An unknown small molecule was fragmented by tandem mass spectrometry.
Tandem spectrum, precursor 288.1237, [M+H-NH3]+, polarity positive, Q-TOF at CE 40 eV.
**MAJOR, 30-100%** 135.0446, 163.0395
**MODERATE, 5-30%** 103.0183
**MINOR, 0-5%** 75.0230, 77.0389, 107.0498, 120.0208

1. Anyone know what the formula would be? C16H20N2O4
2. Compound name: methyl 3-[2-(carbamoylmethyl)piperidine-1-carbonyl]benzoate
3. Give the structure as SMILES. COC(=O)c1cccc(C(=O)N2CCCCC2CC(N)=O)c1
